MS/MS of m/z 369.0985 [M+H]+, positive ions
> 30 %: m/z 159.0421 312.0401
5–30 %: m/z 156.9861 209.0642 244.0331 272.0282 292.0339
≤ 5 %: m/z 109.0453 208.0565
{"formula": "C18H16ClF3N2O", "fragments": "312.0401 C15H10ClF3NO+; 292.0339 C15H9ClF2NO+; 272.0282 C15H8ClFNO+; 159.0421 C8H6F3+; 109.0453 C7H6F+", "smiles": "O=C(NC1CC1)c1ccc(NCc2ccccc2C(F)(F)F)cc1Cl", "name": "2-chloro-N-cyclopropyl-4-({[2-(trifluoromethyl)phenyl]methyl}amino)benzamide", "instrument": "Bruker timsTOF Pro 2", "collision_energy": "40 eV", "ccs": "184.8"}
